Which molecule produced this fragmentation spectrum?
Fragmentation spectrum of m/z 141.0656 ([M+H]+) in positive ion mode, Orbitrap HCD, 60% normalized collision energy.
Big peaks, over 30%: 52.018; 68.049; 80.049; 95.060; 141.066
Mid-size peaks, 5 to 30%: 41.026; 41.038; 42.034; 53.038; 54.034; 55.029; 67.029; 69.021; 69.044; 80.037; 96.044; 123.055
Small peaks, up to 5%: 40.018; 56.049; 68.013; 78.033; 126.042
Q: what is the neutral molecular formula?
C6H8N2O2
Any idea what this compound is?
2-Ethyl-1H-imidazole-4-carboxylic acid
Please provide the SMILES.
CCc1ncc(C(=O)O)[nH]1
